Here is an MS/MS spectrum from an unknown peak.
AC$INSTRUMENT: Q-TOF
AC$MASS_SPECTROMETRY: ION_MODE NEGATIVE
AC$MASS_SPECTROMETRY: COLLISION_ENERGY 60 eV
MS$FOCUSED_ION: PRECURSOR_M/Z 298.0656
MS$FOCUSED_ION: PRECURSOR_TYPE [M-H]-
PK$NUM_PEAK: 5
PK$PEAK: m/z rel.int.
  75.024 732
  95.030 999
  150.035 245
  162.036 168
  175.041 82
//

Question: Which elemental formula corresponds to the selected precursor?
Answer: C14H14ClFNO3-
Question: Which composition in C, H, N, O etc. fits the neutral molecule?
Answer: C14H15ClFNO3
Question: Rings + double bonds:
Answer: 7
Question: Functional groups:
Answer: carboxylic acid; amide; benzene ring; aryl fluoride; aryl chloride
Question: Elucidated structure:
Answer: O=C(NC1(C(=O)O)CCCCC1)c1cccc(F)c1Cl
